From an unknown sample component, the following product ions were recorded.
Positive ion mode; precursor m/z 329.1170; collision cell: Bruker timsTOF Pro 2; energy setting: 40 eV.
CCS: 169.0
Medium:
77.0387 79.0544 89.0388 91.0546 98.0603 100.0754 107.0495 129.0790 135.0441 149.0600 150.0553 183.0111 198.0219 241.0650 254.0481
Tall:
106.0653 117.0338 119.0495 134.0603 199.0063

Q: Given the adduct [M+H]+, what is the neutral mass? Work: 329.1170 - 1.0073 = 328.1097 Da.
Of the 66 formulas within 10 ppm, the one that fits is C14H20N2O5S (+1.3 ppm, RDBE 6).
Fragment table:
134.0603 C8H8NO+, loss of C6H13NO4S
119.0495 C8H7O+, loss of C6H14N2O4S
117.0338 C8H5O+, loss of C6H16N2O4S
106.0653 C7H8N+, loss of C7H13NO5S
98.0603 C5H8NO+, loss of C9H13NO4S
Bond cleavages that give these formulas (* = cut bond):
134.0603 *c1ccc(C)c(C(N)=O)c1
119.0495 *C(=O)c1cc(*)ccc1C
117.0338 *C(=O)c1cc(*)ccc1C
98.0603 *CC1CN(*)CCO1
Confirmed: COCC1CN(S(=O)(=O)c2ccc(C)c(C(N)=O)c2)CCO1 (C14H20N2O5S).
